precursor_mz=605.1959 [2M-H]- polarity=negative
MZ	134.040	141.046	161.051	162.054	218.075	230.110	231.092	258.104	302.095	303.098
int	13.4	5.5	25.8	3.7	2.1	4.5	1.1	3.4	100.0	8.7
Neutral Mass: 303.1019
Formula: C15H14FN3O3
Fragments: 302.095 C15H13FN3O3-; 230.110 C13H13FN3-; 161.051 C9H6FN2-; 141.046 C9H5N2-
Rdbe: 10
Smiles: O=C(O)CN(C(=O)c1ccn(-c2ccccc2F)n1)C1CC1
Name: 2-{N-cyclopropyl-1-[1-(2-fluorophenyl)-1H-pyrazol-3-yl]formamido}acetic acid
Instrument: Bruker timsTOF Pro 2
Collision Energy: 40 eV
Ccs: 225.9
